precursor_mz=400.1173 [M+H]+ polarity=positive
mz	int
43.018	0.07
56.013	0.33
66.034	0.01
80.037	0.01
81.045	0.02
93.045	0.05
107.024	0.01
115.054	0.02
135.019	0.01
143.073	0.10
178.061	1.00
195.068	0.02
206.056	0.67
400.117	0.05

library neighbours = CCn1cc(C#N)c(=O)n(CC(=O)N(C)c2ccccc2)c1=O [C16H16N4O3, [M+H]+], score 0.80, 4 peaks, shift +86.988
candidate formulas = C19H18ClN5O3 (+0.5 ppm), C19H17F4NO4 (+1.6 ppm), C18H26NO3PS2 (+2.1 ppm), C9H18F5N7O3S (-2.9 ppm), C17H23ClN3O4P (-3.6 ppm); 83 CHNOPSFCl formulas within 5 ppm
formula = C19H18ClN5O3
fragments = 206.056 C9H8N3O3+, 178.061 C8H8N3O2+, 143.073 C10H9N+, 56.013 C2H2NO+, 43.018 C2H3O+
class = Indoles and derivatives / Indoles
smiles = Cc1nn(CC(=O)NCCc2c[nH]c3ccc(Cl)cc23)c(=O)c2noc(C)c12
name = N-[2-(5-CHLORO-1H-INDOL-3-YL)ETHYL]-2-{3,4-DIMETHYL-7-OXO-6H,7H-[1,2]OXAZOLO[3,4-D]PYRIDAZIN-6-YL}ACETAMIDE
instrument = Orbitrap ID-X, MSn scans merged into one pseudo-MS2
collision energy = stepped or merged NCE 15/20/40/60
